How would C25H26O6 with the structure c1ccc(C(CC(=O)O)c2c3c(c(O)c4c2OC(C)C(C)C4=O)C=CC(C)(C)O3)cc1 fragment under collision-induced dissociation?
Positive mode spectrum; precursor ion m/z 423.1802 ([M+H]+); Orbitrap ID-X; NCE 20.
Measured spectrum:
* 107.0490; 26%
* 149.0597; 13% "C9H9O2+"
* 275.1281; 100% "C16H19O4+"
* 301.1075; 5% "C17H17O5+"
* 363.1591; 16% "C23H23O4+"
* 405.1702; 46% "C25H25O5+"
* 423.1808; 20% "C25H27O6+"
